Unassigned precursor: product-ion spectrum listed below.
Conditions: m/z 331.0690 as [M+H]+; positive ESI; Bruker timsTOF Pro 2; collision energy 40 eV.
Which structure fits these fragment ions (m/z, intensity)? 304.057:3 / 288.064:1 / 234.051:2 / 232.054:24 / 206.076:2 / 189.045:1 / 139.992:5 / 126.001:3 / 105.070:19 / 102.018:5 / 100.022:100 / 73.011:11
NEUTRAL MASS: 330.0609
PRECURSOR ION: C15H15N4OS2+
FRAGMENTS: 232.054 C11H10N3OS+; 105.070 C8H9+; 100.022 C4H6NS+
FORMULA: C15H14N4OS2
RDBE: 11
GROUPS: amide; benzene ring; thiazole
SMILES: c1cc(C)ccc1Cc1nnc(NC(=O)c2scnc2C)s1
